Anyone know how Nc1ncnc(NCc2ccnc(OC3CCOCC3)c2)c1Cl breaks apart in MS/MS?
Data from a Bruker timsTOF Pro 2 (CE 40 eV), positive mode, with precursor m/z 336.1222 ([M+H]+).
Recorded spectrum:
{"mz": [80.050, 108.045, 144.020, 145.028, 157.028, 207.044, 216.089, 235.038, 236.070, 252.065],
 "rel": [22, 33, 5, 55, 2, 31, 6, 7, 3, 100]}
CCS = 192.1
